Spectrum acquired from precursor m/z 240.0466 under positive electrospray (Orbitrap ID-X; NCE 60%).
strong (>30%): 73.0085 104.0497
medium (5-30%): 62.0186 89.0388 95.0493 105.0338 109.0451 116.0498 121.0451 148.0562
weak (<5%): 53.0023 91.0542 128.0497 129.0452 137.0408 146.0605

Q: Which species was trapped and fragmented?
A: [M+H]+
Q: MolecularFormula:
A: C11H7F2NO3
Q: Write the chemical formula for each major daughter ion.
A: 148.0562 C9H7FN+, 146.0605 C9H8NO+, 128.0497 C9H6N+, 116.0498 C8H6N+
Q: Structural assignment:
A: O=C(O)c1oc(-c2ccccc2)nc1C(F)F
